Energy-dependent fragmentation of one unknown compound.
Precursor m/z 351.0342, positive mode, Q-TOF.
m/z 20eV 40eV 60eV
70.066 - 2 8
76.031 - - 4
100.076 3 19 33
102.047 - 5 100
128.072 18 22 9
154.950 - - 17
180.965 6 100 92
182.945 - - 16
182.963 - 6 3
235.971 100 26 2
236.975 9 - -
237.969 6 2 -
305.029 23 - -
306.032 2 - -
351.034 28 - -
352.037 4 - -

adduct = [M+H]+
fragments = 305.029 C14H14BrN2O+, 235.971 C10H7BrNO+, 154.950 C6H4Br+, 128.072 C6H10NO2+, 100.076 C5H10NO+
formula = C15H15BrN2O3
name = (2R)-1-{[5-(3-bromophenyl)-1,3-oxazol-2-yl]methyl}pyrrolidine-2-carboxylic acid
smiles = C1CCN(Cc2ncc(-c3cccc(Br)c3)o2)C1C(=O)O
